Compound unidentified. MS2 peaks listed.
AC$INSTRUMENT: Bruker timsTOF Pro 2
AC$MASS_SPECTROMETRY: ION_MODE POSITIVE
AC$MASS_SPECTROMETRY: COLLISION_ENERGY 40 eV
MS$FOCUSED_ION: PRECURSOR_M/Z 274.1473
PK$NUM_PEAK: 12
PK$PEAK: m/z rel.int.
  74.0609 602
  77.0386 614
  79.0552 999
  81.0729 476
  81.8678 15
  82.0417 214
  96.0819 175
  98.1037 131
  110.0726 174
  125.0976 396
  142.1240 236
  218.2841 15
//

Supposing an [M+H]+ ion, M works out to 274.1473 - 1.0073 = 273.1400 Da.
Mass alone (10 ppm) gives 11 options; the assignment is C13H23NO3S, error +0.6 ppm, RDBE 3.
Product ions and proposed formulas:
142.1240 C8H16NO+, loss of C5H8O2S
125.0976 C8H13O+, loss of C5H11NO2S
110.0726 C7H10O+, loss of C6H14NO2S
96.0819 C6H10N+, loss of C7H14O3S
82.0417 C5H6O+, loss of C8H18NO2S
79.0552 C6H7+, loss of C7H17NO3S
77.0386 C6H5+, loss of C7H19NO3S
74.0609 C3H8NO+, loss of C10H16O2S
Which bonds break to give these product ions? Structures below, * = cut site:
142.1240 *NC1CCOC2(CCC2)C1
125.0976 *C1CCOC2(CCC2)C1
110.0726 *CCOC1(C*)CCC1
Identified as O=S(=O)(CC1CCC1)NC1CCOC2(CCC2)C1 (molecular formula C13H23NO3S).
